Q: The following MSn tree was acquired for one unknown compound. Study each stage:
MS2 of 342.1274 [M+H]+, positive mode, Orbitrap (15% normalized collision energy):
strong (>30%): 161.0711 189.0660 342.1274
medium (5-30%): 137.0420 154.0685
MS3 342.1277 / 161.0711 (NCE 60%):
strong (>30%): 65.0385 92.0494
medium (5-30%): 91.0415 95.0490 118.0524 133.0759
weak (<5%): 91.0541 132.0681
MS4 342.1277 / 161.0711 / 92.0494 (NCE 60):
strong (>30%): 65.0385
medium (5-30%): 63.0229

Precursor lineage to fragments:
C18H20N3O2S+, minus C9H11NOS gives C9H9N2O+, minus C3H3NO gives C6H6N+
Composition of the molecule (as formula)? C18H19N3O2S
Predicted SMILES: Cn1c(=O)n(CC(=O)N2CCCC2c2ccsc2)c2ccccc21
